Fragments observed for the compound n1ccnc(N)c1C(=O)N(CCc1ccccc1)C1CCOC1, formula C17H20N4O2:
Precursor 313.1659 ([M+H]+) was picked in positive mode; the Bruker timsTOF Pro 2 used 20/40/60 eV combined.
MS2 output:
313.1666; 100% / 105.0701; 83% / 94.0402; 40% / 96.0559; 31% / 79.0544; 12%
77.0387; 12% / 103.0547; 11% / 190.1232; 9% / 67.0294; 9% / 122.0352; 8%
192.1388; 7% / 268.1325; 5%
